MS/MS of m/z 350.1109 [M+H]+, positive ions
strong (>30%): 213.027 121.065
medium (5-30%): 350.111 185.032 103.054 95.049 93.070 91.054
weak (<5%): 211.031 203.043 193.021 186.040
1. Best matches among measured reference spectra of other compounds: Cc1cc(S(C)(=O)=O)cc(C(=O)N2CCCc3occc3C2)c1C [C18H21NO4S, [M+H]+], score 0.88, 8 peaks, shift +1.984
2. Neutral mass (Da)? 349.1038
3. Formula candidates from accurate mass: C17H14F3N3O2 (-0.5 ppm), C11H22ClF2N3O3S (-0.6 ppm), C13H26Cl2FNO2S (-2.6 ppm), C20H13F2N3O (+2.7 ppm), C9H21FN3O8P (-4.0 ppm); 44 CHNOPSFCl formulas within 5 ppm
4. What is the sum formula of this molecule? C17H14F3N3O2
5. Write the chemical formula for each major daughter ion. 213.027 C9H4F3N2O+; 121.065 C8H9O+; 103.054 C8H7+; 93.070 C7H9+; 91.054 C7H7+
6. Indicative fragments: 91.054 = benzyl/tropylium
7. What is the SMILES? O=C(NCCc1ccc(O)cc1)c1ccc2nc(C(F)(F)F)[nH]c2c1
8. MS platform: Orbitrap ID-X
9. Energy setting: merged NCE 20/30/60
